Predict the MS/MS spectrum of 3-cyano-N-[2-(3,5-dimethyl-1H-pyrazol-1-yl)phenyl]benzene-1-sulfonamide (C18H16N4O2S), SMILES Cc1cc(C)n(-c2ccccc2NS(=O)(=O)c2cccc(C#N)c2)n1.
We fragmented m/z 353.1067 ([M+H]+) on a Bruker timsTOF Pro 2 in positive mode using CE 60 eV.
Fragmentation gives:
# intense
145.077,131.061
# moderate
172.088 [C10H10N3+],133.076,169.077 [C11H9N2+],132.068,186.103 [C11H12N3+],171.090,159.092 [C10H11N2+],119.061,147.092,104.050 [C7H6N+],92.050 [C6H6N+],118.065
# faint
144.078,157.067,156.069 [C10H8N2+],130.063,154.066 [C11H8N+],77.039 [C6H5+]
